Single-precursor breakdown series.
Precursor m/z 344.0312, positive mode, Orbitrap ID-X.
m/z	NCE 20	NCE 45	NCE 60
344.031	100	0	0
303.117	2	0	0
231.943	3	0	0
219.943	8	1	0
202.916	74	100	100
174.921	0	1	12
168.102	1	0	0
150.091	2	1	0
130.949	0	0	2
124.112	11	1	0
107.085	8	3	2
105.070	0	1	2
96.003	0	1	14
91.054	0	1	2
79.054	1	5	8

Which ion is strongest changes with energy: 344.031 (C14H19BrNO2S+) at the low end, 202.916 (C6H4BrOS+) at the high end.
Adduct: [M+H]+. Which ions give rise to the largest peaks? 202.916 C6H4BrOS+, 174.921 C5H4BrS+, 124.112 C8H14N+, 96.003 C5H4S+. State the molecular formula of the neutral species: C14H18BrNO2S. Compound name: [(3aS,6aR)-1-(2-bromo-5-methylthiophene-3-carbonyl)-octahydrocyclopenta[b]pyrrol-3a-yl]methanol. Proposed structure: Cc1cc(C(=O)N2CCC3(CO)CCCC23)c(Br)s1.
